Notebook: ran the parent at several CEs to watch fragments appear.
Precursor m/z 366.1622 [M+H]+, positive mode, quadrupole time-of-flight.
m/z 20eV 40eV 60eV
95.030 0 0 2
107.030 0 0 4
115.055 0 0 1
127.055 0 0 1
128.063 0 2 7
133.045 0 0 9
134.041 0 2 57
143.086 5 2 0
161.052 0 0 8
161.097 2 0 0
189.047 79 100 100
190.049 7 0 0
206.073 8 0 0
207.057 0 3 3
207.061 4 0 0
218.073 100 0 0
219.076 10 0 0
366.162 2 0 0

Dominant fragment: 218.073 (C11H9FN3O+) at low energy, 189.047 (C10H6FN2O+) at high energy.
fragments	218.073 C11H9FN3O+; 189.047 C10H6FN2O+
formula	C21H20FN3O2
smiles	O=C(NCC1CCOC1c1ccccc1)c1cc(-c2ccc(F)cc2)[nH]n1
